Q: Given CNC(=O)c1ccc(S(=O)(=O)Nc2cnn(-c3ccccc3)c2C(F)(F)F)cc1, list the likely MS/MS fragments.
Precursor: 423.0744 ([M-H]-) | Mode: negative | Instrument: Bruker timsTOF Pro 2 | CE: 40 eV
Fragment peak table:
93.034 4
123.999 4
134.061 76
150.056 86
181.020 10
198.023 100
205.077 2
250.008 3
264.115 2
292.090 2
423.076 36
Ion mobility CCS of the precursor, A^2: 196.5
